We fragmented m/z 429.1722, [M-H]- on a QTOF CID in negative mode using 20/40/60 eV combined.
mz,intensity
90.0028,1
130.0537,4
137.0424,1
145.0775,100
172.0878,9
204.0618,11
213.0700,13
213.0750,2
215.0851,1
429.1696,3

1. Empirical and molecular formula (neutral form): C20H26N6O3S
2. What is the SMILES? CCc1ccccc1-n1cnnc1SCC(=O)NC1CCC(C(=O)NC(N)=O)CC1
3. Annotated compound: N-{4-[(carbamoylamino)carbonyl]cyclohexyl}-2-{[4-(2-ethylphenyl)-4H-1,2,4-triazol-3-yl]sulfanyl}acetamide
